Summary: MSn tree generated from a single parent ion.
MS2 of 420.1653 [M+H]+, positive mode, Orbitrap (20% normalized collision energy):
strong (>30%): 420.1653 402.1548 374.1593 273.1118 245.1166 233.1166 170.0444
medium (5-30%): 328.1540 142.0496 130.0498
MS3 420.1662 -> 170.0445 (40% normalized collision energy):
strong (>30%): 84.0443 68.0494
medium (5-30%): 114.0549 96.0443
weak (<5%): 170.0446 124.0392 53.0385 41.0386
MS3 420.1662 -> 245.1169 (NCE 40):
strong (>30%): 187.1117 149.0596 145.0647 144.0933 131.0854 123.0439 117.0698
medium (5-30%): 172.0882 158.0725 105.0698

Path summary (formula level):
C21H26NO8+ -(C14H18O4)-> C7H8NO4+
C21H26NO8+ -(C6H9NO5)-> C15H17O3+
FORMULA	C21H25NO8
NAME	EiM07-16978
SMILES	CCCCc1cc(=O)oc2c(C)c(OCC(=O)NC(CCC(=O)O)C(=O)O)ccc12
